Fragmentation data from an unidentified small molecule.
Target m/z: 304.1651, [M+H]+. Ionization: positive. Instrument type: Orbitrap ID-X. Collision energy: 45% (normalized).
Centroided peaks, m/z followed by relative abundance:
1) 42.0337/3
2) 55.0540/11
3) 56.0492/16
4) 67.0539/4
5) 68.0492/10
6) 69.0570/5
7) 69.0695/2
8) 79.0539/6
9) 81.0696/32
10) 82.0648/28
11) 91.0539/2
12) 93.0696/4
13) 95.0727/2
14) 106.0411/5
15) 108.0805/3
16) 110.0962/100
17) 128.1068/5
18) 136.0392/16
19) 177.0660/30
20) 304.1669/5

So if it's [M+H]+, the molecule itself is 304.1651 - 1.0073 = 303.1578 Da.
5 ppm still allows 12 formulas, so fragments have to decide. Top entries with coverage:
C11H22ClN7O +1.3 ppm, 100%
C16H21N3O3 -1.5 ppm, 100%
C9H21N9OS -3.8 ppm, 94%
Tie-break: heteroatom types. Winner C16H21N3O3 (-1.5 ppm, RDBE 8); runner-up C11H22ClN7O needs more element kinds.
Proposed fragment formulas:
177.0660 C9H9N2O2+, loss of C7H13NO
136.0392 C7H6NO2+, loss of C9H16N2O
110.0962 C7H12N+, loss of C9H10N2O3
82.0648 C5H8N+, loss of C11H14N2O3
81.0696 C6H9+, loss of C10H13N3O3
56.0492 C3H6N+, loss of C13H16N2O3
55.0540 C4H7+, loss of C12H15N3O3
Suggested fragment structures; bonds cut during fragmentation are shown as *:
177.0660 *N(C)C(=O)Cc1ccc([N+](*)=O)cc1
136.0392 *Cc1ccc([N+](=O)[O-])cc1
110.0962 *C1CN2CCC1CC2
82.0648 *C1CCN(*)CC1
These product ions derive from CN(C(=O)Cc1ccc([N+](=O)[O-])cc1)C1CN2CCC1CC2, molecular formula C16H21N3O3.
